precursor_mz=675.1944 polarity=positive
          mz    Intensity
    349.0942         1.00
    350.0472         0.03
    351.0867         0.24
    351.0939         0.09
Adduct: [2M+Na]+. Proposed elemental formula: C15H19ClN2O4. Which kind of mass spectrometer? Bruker timsTOF Pro 2. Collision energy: 40 eV.
